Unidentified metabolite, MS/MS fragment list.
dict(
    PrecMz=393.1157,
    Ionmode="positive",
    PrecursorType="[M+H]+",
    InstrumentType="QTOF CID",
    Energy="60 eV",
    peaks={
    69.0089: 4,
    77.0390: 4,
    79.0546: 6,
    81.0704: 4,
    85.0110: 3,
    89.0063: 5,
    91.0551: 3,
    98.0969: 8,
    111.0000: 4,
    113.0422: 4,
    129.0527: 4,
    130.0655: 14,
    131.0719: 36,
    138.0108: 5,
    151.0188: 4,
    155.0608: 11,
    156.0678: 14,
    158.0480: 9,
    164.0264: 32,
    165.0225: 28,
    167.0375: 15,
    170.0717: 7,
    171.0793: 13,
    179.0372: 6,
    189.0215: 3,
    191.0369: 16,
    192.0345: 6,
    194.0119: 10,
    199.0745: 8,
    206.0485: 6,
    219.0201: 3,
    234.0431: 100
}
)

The [M+H]+ assignment implies a neutral mass of 393.1157 - 1.0073 = 392.1084 Da.
Candidates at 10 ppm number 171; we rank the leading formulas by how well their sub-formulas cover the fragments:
C21H14F2N4O2 -0.1 ppm, 100%
C11H12F4N10O2 +0.9 ppm, 100%
C18H21ClN4O2S +2.7 ppm, 100%
Fragment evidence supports C18H21ClN4O2S and C21H14F2N4O2 equally; accepted formula C18H21ClN4O2S at +2.7 ppm with RDBE 10.
Observed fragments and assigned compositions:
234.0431 C11H9ClN3O+, loss of C7H13NOS
191.0369 C10H8ClN2+, loss of C8H14N2O2S
179.0372 C9H8ClN2+, loss of C9H14N2O2S
170.0717 C10H8N3+, loss of C8H14ClNO2S
155.0608 C10H7N2+, loss of C8H15ClN2O2S
Fragments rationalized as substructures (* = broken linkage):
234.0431 *C(=O)Nc1cc(C)n(-c2cccc(Cl)c2)n1
191.0369 *c1cc(C)n(-c2cccc(Cl)c2)n1
179.0372 *c1cc(*)n(-c2cccc(Cl)c2)n1
170.0717 *Nc1cc(C)n(-c2cccc(*)c2)n1
We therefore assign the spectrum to Cc1cc(NC(=O)N2CCC3CCC(C2)S3=O)nn1-c1cccc(Cl)c1, a compound of formula C18H21ClN4O2S.
